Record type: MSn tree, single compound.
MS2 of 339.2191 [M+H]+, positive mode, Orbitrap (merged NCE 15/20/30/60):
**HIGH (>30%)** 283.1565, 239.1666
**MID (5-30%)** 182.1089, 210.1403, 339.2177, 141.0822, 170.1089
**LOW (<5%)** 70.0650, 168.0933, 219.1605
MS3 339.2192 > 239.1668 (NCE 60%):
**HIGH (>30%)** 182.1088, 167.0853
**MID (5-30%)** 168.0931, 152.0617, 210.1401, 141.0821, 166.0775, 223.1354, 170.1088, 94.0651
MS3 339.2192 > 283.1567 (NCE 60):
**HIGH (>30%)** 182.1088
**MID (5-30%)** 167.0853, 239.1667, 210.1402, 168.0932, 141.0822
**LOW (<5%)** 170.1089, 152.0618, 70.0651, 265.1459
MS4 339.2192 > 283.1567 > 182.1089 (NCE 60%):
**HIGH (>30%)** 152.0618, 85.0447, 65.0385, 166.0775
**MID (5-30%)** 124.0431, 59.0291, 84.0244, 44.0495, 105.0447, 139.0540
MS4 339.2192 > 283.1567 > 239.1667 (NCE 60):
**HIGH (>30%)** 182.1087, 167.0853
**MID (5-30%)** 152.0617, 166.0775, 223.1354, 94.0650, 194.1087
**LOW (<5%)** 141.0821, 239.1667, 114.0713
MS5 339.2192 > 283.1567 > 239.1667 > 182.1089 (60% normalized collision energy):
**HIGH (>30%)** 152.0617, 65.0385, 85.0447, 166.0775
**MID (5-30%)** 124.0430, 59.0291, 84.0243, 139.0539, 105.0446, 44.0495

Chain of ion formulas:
C17H28FN4O2+ -(C5H8O2)-> C12H20FN4+
C17H28FN4O2+ -(C4H8)-> C13H20FN4O2+ -(C4H7NO2)-> C9H13FN3+
C17H28FN4O2+ -(C4H8)-> C13H20FN4O2+ -(CO2)-> C12H20FN4+ -(C3H7N)-> C9H13FN3+
Candidate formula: C17H27FN4O2. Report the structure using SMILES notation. CC(C)c1ncnc(N(C)CC2CN(C(=O)OC(C)(C)C)C2)c1F.
